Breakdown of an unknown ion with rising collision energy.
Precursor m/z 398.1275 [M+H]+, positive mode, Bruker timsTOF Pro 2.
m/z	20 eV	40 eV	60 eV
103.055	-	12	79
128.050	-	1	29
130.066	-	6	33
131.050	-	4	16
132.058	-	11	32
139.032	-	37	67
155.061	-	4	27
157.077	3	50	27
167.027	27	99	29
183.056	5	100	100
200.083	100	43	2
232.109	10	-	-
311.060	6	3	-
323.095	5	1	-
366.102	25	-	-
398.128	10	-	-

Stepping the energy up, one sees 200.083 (C11H10N3O+) lose its lead to 183.056 (C11H7N2O+).
1. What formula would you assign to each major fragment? 366.102 C20H17ClN3O2+, 200.083 C11H10N3O+, 183.056 C11H7N2O+, 167.027 C9H8ClO+, 157.077 C10H9N2+, 155.061 C10H7N2+, 139.032 C8H8Cl+, 131.050 C9H7O+
2. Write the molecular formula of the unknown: C21H20ClN3O3
3. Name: N-(8-chloro-3,4-dihydro-2H-1-benzopyran-4-yl)-5-(methoxymethyl)-1-phenyl-1H-pyrazole-4-carboxamide
4. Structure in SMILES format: COCc1c(C(=O)NC2CCOc3c(Cl)cccc32)cnn1-c1ccccc1
